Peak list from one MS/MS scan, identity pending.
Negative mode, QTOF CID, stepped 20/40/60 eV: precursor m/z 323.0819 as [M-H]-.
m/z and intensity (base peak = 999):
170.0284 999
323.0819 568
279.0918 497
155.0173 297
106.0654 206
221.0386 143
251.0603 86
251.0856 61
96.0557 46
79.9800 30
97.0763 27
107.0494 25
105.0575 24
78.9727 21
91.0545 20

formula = C13H16N4O4S
smiles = CCn1cc(CNS(=O)(=O)c2cc(C)cc(C(=O)O)c2)nn1
name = 3-{[(1-ethyl-1H-1,2,3-triazol-4-yl)methyl]sulfamoyl}-5-methylbenzoic acid
